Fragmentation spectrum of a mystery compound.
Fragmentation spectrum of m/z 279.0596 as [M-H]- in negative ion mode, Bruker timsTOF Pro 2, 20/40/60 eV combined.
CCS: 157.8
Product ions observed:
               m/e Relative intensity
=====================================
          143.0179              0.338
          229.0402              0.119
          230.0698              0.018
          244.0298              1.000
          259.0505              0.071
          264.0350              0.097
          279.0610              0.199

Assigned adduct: [M-H]-. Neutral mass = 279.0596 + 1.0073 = 280.0669 Da.
Accurate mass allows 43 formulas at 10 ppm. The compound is C13H10F2N2O3 (+3.3 ppm, 9 rings plus double bonds).
Given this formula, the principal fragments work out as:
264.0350 C12H6F2N2O3-, loss of a methyl radical (CH3)
244.0298 C12H5FN2O3-, loss of CH4F
Everything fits N-(2,5-difluoro-4-methoxyphenyl)-3-hydroxypyridine-2-carboxamide, C13H10F2N2O3, SMILES COc1cc(F)c(NC(=O)c2ncccc2O)cc1F.
